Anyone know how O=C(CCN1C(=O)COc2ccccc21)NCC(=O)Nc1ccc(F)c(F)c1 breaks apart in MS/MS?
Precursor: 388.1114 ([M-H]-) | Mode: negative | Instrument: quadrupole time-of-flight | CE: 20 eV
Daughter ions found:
(239.0619, 100)
(110.0230, 11)
(148.0394, 9)
Collision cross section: 185.8
